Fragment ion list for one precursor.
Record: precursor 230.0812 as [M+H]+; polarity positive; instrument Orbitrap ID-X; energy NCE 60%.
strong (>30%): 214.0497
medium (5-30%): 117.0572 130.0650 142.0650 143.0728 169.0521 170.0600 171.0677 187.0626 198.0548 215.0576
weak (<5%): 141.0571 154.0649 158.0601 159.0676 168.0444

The [M+H]+ assignment implies a neutral mass of 230.0812 - 1.0073 = 229.0739 Da.
We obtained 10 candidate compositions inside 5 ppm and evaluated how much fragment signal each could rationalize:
C13H11NO3 +0.1 ppm, 100%
C11H13F2NS +1.1 ppm, 66%
C5H13ClFN5O2 -1.1 ppm, 79%
C7H12N5O2P +4.6 ppm, 40%
Since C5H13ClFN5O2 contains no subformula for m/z 154.0649, and C13H11NO3 yields C11H8N+, the latter is preferred.
The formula C13H11NO3 best accounts for the observed fragments, at +0.1 ppm and RDBE 9.
Candidate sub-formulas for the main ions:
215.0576 C12H9NO3+, loss of a methyl radical (CH3)
214.0497 C12H8NO3+, loss of CH4
198.0548 C12H8NO2+, loss of methanol (CH4O)
187.0626 C11H9NO2+, loss of C2H3O
171.0677 C11H9NO+, loss of C2H3O2
170.0600 C11H8NO+, loss of C2H4O2
169.0521 C11H7NO+, loss of C2H5O2
143.0728 C10H9N+, loss of C3H3O3
142.0650 C10H8N+, loss of C3H4O3
Interpreted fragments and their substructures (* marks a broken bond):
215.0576 *Oc1ccc(C(=O)O)cc1-c1ccccn1
214.0497 *Oc1ccc(C(=O)O)cc1-c1ccccn1
198.0548 *c1ccc(C(=O)O)cc1-c1ccccn1
171.0677 *Oc1ccc(*)cc1-c1ccccn1
Formula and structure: C13H11NO3; COc1ccc(C(=O)O)cc1-c1ccccn1
